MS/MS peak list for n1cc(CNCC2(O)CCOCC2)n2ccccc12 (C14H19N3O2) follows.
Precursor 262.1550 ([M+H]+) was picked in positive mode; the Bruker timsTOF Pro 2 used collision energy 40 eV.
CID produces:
	78.0341,"8"
	82.0651,"3"
	96.0812,"3"
	119.0607,"100"
	126.0921,"3"
	131.0606,"9"
